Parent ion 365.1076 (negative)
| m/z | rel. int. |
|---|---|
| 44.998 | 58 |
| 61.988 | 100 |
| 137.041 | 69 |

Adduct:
[M+Cl]-
What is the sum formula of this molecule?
C18H19FN2O3
What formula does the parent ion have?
C18H19ClFN2O3-
Label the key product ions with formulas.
137.041 C8H6FO-
Proposed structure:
O=C(NCC(CO)Cc1cccnc1)C1Cc2cc(F)ccc2O1
MS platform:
Orbitrap ID-X
Which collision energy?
NCE 60
